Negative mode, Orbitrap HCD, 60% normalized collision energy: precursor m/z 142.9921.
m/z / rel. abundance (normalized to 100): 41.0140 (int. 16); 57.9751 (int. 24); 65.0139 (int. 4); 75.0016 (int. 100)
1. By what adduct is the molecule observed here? [M-H]-
2. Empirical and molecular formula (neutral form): C4H4N2O2S
3. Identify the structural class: Diazines
4. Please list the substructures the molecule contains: lactam
5. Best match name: 2-THIOBARBITURIC ACID
6. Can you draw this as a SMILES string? SC1=NC(=O)CC(=O)N1
